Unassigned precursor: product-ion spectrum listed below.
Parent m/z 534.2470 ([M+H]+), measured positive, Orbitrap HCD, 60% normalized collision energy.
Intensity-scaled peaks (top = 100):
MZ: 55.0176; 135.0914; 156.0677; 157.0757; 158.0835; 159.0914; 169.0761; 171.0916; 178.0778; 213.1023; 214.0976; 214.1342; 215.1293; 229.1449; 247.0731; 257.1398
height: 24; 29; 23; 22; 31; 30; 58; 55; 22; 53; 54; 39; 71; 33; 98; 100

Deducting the [M+H]+ adduct from the precursor gives 534.2470 - 1.0073 = 533.2397 Da.
Formula: C30H30F3N5O, -1.0 ppm, RDBE 17 (one of 139 candidates at 5 ppm).
Proposed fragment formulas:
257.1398 C14H17N4O+, loss of C16H14F3N
229.1449 C13H17N4+, loss of C17H14F3NO
215.1293 C12H15N4+, loss of C18H16F3NO
213.1023 C13H13N2O+, loss of C17H18F3N3
159.0914 C10H11N2+, loss of C20H20F3N3O
Top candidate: ILK-IN-2, C30H30F3N5O, SMILES CNC(=O)CCc1cc(-c2ccc(-c3ccc(C(F)(F)F)cc3)cc2)nn1-c1ccc(N2CCNCC2)cc1
